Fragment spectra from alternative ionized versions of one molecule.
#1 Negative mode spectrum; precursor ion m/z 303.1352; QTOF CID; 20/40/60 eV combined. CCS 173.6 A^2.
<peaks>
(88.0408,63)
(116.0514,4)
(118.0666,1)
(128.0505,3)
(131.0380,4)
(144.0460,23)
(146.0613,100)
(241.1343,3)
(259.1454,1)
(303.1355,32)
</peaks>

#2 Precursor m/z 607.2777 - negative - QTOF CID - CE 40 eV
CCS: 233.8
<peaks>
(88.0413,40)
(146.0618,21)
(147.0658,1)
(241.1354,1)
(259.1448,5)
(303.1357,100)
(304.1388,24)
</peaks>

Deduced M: 304.1425 from 303.1352 as [M-H]-; 304.1425 from 607.2777 as [2M-H]-.
Provide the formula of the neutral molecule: C16H20N2O4
Annotate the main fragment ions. from the [2M-H]- precursor, 303.1357 C16H19N2O4-, 259.1448 C15H19N2O2-, 146.0618 C9H8NO-, 88.0413 C3H6NO2-
Resolved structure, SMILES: CN(CC(=O)O)C(=O)CCCN1C(=O)CCc2ccccc21
